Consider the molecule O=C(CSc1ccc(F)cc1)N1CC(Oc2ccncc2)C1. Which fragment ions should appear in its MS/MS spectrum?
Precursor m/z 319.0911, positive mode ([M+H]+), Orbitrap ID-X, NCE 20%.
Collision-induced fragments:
56.049 70 <C3H6N+> | 96.044 100 <C5H6NO+> | 141.017 15 <C7H6FS+> | 162.974 4 | 180.984 6 | 224.054 17 <C11H11FNOS+> | 264.049 4 | 319.091 54 <C16H16FN2O2S+>
